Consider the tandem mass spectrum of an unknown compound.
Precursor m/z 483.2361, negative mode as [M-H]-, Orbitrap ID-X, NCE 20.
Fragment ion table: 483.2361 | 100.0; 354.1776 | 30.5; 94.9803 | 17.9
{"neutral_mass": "484.2434", "formula": "C24H32N6O5", "smiles": "CC1NC(=O)C(Cc2c[nH]c3ccccc23)NC(=O)C(C)NC(=O)C(C(C)C)NC(=O)CNC1=O", "name": "Segetalin b", "reported_from": "Gypsophila vaccaria"}
